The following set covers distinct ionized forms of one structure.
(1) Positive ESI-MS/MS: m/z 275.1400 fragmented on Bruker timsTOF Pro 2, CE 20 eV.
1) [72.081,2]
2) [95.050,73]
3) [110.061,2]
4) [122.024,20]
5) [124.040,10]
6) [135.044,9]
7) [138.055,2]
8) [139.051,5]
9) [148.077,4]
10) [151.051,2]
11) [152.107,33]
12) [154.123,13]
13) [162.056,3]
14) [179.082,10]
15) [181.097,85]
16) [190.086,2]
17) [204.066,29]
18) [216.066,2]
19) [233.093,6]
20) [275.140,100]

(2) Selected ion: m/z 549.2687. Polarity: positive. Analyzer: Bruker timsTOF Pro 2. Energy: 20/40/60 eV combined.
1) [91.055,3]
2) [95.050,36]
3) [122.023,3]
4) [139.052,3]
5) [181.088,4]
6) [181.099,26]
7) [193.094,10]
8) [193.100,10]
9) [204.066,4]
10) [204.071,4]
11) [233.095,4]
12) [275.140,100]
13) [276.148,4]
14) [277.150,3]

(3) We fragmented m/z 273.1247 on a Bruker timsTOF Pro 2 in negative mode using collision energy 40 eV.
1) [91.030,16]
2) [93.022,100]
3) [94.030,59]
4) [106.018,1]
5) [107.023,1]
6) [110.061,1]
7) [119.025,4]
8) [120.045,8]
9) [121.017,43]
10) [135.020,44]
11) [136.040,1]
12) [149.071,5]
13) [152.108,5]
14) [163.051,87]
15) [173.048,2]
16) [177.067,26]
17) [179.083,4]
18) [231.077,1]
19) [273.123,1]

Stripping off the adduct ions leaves 274.1327 from 275.1400 as [M+H]+, 274.1307 from 549.2687 as [2M+H]+, 274.1320 from 273.1247 as [M-H]-.
- Give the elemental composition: C15H18N2O3
- Peak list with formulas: from the [M+H]+ precursor, 181.097 C9H13N2O2+; 154.123 C9H16NO+; 152.107 C9H14NO+; 122.024 C6H4NO2+; 95.050 C6H7O+
- Suggested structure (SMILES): Cc1ccc(CN(C(=O)c2ccc(O)nc2)C(C)C)o1
